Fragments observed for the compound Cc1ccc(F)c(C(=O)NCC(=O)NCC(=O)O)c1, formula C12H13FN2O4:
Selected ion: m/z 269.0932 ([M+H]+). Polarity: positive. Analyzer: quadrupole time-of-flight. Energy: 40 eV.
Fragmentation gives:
137.040:100[C8H6FO+] 110.048:11 85.079:9
